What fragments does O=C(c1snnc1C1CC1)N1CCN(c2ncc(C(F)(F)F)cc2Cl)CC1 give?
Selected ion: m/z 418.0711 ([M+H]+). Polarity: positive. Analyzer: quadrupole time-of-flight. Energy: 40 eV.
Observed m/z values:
250.036[100%],223.025[62%],292.046[53%],249.041[49%],97.011[31%],125.006[11%],221.010[10%],179.983[8%]
